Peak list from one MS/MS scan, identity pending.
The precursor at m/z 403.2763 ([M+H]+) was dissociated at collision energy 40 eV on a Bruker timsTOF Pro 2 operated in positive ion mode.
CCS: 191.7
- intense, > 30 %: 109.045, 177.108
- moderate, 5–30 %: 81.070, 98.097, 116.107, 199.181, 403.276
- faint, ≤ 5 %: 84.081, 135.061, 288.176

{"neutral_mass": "402.2683", "formula": "C24H35FN2O2", "groups": "amide; tertiary amine; benzene ring; piperidine; pyrrolidine; aryl fluoride", "name": "1-[1-(4-fluorophenyl)cyclohexanecarbonyl]-4-[2-(pyrrolidin-1-yl)ethoxy]piperidine", "smiles": "O=C(N1CCC(OCCN2CCCC2)CC1)C1(c2ccc(F)cc2)CCCCC1"}
